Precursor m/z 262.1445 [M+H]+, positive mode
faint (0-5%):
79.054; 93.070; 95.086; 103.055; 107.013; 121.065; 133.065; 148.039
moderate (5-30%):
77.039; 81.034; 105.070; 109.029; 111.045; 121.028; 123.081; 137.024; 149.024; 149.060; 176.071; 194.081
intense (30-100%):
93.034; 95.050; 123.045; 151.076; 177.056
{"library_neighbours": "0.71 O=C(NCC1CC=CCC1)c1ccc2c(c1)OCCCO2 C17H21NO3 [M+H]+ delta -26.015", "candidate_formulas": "C12H20FNO4 (-1.6 ppm), C15H19NO3 (+2.8 ppm), C13H21F2NS (+3.6 ppm), C10H19F4NO2 (+7.8 ppm); 9 CHNOPSFCl formulas within 10 ppm", "formula": "C15H19NO3", "precursor_ion": "C15H20NO3+", "smiles": "O=C(NC1CCCC1)c1ccc2c(c1)OCCCO2", "name": "N-cyclopentyl-3,4-dihydro-2H-1,5-benzodioxepine-7-carboxamide", "instrument": "Bruker timsTOF Pro 2", "collision_energy": "40 eV", "ccs": "163.7"}
